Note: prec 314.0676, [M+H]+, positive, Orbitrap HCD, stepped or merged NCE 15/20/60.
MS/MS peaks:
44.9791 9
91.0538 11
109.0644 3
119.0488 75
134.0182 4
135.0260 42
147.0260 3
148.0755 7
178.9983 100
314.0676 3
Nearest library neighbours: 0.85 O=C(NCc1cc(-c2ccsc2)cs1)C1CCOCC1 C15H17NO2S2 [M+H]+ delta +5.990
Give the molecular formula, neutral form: C17H15NOS2
Identify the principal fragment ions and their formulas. 178.9983 C9H7S2+, 148.0755 C9H10NO+, 119.0488 C8H7O+, 91.0538 C7H7+
What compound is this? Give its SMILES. Cc1ccccc1C(=O)NCc1cc(-c2ccsc2)cs1
